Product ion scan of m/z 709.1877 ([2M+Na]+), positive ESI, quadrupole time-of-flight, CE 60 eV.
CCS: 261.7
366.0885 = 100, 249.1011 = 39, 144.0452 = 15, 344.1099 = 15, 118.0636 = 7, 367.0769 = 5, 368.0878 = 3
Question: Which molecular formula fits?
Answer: C17H17N3O3S
Question: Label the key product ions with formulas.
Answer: 366.0885 C17H17N3NaO3S+
Question: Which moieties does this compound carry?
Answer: amide; sulfonamide; benzene ring; indole
Question: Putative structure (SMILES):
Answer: CNS(=O)(=O)c1cc(NC(=O)c2ccc3[nH]ccc3c2)ccc1C
